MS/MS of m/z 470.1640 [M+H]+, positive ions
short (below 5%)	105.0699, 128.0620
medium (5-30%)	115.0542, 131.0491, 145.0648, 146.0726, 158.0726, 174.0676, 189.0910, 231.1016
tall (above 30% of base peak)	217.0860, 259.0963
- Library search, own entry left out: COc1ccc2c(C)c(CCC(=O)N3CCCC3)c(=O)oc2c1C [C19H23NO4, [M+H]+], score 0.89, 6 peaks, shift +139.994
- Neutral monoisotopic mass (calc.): 469.1559
- Candidate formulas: C14H23F3N9O4P (+1.0 ppm), C13H25ClF5N9S (+1.0 ppm), C25H27NO6S (+1.7 ppm), C18H31Cl2FN5O2P (-2.0 ppm); 141 CHNOPSFCl formulas within 5 ppm
- Elemental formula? C25H27NO6S
- Can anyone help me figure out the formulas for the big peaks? 259.0963 C15H15O4+, 217.0860 C13H13O3+, 189.0910 C12H13O2+
- Any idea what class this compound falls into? Organic acids and derivatives > Carboxylic acids and derivatives
- Common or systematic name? EiM07-20368
- SMILES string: COc1ccc2c(C)c(CCC(=O)NC(CSCc3ccccc3)C(=O)O)c(=O)oc2c1C
- MS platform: Orbitrap ID-X, MSn scans merged into one pseudo-MS2
- Energy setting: merged NCE 15/20/40/60
